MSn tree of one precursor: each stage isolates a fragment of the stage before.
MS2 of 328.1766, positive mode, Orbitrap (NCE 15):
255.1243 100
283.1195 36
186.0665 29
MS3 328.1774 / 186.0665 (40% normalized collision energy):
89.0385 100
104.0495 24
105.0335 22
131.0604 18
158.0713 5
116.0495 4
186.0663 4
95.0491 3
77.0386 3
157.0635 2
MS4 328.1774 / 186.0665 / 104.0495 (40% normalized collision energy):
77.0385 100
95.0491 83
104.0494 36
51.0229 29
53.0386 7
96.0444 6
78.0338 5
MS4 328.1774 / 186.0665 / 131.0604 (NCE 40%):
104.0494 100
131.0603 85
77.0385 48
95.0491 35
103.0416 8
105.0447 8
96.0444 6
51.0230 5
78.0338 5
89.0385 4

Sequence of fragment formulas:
C17H22N5O2+, minus C7H14N2O gives C10H8N3O+, minus C3H2N2O gives C7H6N+
C17H22N5O2+, minus C7H14N2O gives C10H8N3O+, minus C2HNO gives C8H7N2+
adduct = [M+H]+
formula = C17H21N5O2
smiles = CN(C)C(=O)C1CCCN1C(=O)c1ccc(Cn2cncn2)cc1
